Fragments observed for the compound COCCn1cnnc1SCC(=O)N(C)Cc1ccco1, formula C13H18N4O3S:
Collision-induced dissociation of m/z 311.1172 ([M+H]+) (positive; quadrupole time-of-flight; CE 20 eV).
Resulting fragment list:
    81.0337 <41> <C5H5O+>
    200.0493 <100> <C7H10N3O2S+>
    202.0454 <6>
    311.1178 <28> <C13H19N4O3S+>
CCS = 169.5
